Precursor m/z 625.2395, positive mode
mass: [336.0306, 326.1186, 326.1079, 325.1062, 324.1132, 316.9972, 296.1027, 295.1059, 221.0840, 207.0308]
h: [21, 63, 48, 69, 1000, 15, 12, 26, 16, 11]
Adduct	[2M+Na]+
Formula	C16H19N3OS
Instrument	Bruker timsTOF Pro 2
Collision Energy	40 eV
Ccs	236.0
